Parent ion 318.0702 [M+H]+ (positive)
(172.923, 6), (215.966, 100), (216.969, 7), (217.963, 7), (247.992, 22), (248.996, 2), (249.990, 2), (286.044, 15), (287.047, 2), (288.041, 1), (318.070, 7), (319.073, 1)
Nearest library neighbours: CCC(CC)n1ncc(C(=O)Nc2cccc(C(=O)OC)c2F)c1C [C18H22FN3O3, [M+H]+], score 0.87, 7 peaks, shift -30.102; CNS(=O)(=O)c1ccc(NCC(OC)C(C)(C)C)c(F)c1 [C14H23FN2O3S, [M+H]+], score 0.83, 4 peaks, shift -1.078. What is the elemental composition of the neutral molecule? C13H20BrNO3. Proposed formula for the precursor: C13H21BrNO3+. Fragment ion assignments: 286.044 C12H17BrNO2+, 247.992 C8H11BrNO3+, 215.966 C7H7BrNO2+, 172.923 C5H2BrO2+. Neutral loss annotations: CH4O (methanol) to 286.044. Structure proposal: CCC(CC)N(CCOC)C(=O)c1coc(Br)c1. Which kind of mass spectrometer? Bruker timsTOF Pro 2. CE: 20 eV. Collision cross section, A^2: 162.5.
